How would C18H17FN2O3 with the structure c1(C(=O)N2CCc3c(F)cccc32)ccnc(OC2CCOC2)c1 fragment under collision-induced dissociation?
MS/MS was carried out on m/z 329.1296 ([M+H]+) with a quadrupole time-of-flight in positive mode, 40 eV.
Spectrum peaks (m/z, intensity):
Major [over 30%]: 95.0372 / 122.0246 / 259.0884 [C14H12FN2O2+]. Moderate [5 to 30%]: 71.0495 [C4H7O+] / 94.0294 / 136.0565 [C8H7FN+] / 137.0638 [C8H8FN+] / 164.0517 [C9H7FNO+] / 231.0934 [C13H12FN2O+] / 241.0776 [C14H10FN2O+]. Minor [up to 5%]: 204.0824 / 214.0670.
Collision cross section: 179.8
